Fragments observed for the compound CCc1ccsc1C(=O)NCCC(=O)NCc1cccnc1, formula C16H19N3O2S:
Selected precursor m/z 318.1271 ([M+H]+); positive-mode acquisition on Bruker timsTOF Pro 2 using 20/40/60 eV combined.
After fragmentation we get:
**+++, over 30%** 139.022 [C7H7OS+]
**++, 5 to 30%** 111.026 [C6H7S+]; 318.127 [C16H20N3O2S+]; 210.059 [C10H12NO2S+]; 109.076 [C6H9N2+]; 206.094 [C10H12N3O2+]; 97.011 [C5H5S+]; 77.039 [C6H5+]; 163.087 [C9H11N2O+]
**+, up to 5%** 92.049 [C6H6N+]; 121.011 [C7H5S+]; 67.054
